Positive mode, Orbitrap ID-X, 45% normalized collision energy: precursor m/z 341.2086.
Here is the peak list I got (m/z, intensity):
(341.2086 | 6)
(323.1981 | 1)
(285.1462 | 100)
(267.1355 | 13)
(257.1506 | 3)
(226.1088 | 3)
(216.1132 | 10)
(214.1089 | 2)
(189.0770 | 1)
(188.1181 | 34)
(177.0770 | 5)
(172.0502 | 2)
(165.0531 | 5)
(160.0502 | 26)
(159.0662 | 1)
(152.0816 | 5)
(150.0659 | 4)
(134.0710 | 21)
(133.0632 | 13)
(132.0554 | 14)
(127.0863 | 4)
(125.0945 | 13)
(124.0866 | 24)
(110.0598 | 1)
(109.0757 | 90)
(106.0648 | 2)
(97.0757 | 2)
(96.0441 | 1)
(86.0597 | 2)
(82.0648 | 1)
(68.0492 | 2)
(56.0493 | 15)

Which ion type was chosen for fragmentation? [M+H]+. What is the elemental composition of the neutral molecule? C18H24N6O. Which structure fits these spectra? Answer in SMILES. CCC(C)n1ncc2c(C(=O)Nc3c(C)nn(C)c3C)cc(C)nc21. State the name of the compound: 1-(butan-2-yl)-6-methyl-N-(1,3,5-trimethyl-1H-pyrazol-4-yl)-1H-pyrazolo[3,4-b]pyridine-4-carboxamide.
